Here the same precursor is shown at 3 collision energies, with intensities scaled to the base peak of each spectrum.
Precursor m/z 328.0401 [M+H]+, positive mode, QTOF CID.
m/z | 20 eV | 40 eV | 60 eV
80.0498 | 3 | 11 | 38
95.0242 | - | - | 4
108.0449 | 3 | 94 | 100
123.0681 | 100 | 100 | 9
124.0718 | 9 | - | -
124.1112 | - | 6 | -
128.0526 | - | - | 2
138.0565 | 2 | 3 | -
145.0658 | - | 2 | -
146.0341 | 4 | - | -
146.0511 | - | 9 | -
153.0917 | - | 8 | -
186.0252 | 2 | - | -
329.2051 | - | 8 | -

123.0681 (C7H9NO+) rules the low-energy spectrum, and 108.0449 (C6H6NO+) rules the high-energy one.
FRAGMENTS: 123.0681 C7H9NO+; 108.0449 C6H6NO+; 80.0498 C5H6N+
FORMULA: C14H14ClNO4S
SMILES: COc1ccccc1NS(=O)(=O)c1cc(Cl)ccc1OC
NAME: 5-chloro-2-methoxy-N-(2-methoxyphenyl)benzene-1-sulfonamide
